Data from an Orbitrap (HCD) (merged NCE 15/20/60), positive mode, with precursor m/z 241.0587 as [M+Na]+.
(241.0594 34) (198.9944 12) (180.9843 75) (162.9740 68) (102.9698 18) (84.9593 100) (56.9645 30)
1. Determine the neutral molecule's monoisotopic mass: 218.0691
2. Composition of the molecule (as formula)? C11H10N2O3
